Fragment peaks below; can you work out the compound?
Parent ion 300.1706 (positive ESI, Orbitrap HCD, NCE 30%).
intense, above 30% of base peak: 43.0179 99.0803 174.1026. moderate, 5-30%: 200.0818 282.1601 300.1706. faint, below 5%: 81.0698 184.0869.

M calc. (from [M+H]+): 300.1706 - 1.0073 = 299.1633 Da
5 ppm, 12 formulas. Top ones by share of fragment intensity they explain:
C17H21N3O2 -0.2 ppm, 100%
C8H23FN7O2P -0.5 ppm, 100%
C10H18FN9O +5.0 ppm, 97%
Result: C17H21N3O2 (-0.2 ppm, RDBE 9). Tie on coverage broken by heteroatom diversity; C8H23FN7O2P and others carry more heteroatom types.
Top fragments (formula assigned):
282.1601 C17H20N3O+, loss of water (H2O)
200.0818 C11H10N3O+, loss of C6H12O
184.0869 C11H10N3+, loss of C6H12O2
174.1026 C10H12N3+, loss of C7H10O2
99.0803 C6H11O+, loss of C11H11N3O
43.0179 C2H3O+, loss of C15H19N3O
Substructure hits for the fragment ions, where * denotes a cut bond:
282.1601 *C(C)CC(C)C(*)C(=O)Nc1nn(-c2ccccc2)cc1C
200.0818 *C(=O)Nc1nn(-c2ccccc2)cc1C
174.1026 *Nc1nn(-c2ccccc2)cc1C
99.0803 *C1OC(C)CC1C
Formula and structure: C17H21N3O2; Cc1cn(-c2ccccc2)nc1NC(=O)C1OC(C)CC1C
